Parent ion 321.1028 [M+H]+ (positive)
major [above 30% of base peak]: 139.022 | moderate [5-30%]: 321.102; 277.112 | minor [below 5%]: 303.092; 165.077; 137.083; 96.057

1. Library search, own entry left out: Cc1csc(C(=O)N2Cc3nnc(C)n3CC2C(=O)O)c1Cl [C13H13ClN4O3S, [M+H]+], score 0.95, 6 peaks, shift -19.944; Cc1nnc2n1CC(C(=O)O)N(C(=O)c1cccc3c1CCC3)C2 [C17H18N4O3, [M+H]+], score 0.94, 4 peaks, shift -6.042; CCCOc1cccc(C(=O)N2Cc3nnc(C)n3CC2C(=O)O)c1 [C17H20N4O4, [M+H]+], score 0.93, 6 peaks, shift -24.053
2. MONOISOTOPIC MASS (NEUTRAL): 320.0943
3. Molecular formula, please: C14H16N4O3S
4. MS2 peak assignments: 303.092 C14H15N4O2S+; 277.112 C13H17N4OS+; 165.077 C7H9N4O+; 139.022 C7H7OS+
5. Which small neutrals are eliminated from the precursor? H2O (water) to 303.092; CO2 (carbon dioxide) to 277.112
6. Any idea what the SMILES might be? c1(C)nnc2n1CC(C(=O)O)N(C(=O)c1cc(C)c(C)s1)C2
7. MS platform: Bruker timsTOF Pro 2
8. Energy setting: 20 eV
